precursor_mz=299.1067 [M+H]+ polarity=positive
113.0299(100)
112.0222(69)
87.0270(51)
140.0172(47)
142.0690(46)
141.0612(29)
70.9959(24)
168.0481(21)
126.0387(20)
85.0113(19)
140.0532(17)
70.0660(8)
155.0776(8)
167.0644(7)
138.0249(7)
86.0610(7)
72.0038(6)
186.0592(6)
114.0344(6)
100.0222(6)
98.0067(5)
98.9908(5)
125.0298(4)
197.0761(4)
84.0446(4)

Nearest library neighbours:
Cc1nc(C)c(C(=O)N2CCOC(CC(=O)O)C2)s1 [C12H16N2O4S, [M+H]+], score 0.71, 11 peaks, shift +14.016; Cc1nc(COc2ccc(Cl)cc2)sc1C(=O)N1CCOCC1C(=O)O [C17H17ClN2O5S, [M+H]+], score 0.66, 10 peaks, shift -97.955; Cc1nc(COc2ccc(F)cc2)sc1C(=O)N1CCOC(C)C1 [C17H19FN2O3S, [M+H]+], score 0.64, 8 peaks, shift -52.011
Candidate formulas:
C13H18N2O4S (+2.3 ppm), C8H13F3N6O3 (-2.3 ppm), C11H21ClFN2O2P (-6.4 ppm); 44 CHNOPSFCl formulas within 10 ppm
Empirical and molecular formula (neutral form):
C13H18N2O4S
Fragment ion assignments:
142.0690 C7H12NS+, 141.0612 C7H11NS+, 140.0172 C6H6NOS+, 113.0299 C5H7NS+, 112.0222 C5H6NS+
Identify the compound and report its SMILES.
C1CN(C(=O)c2sc(CCC)nc2C)CC(C(=O)O)O1
Instrument:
Bruker timsTOF Pro 2
Collision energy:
60 eV
CCS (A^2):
167.1
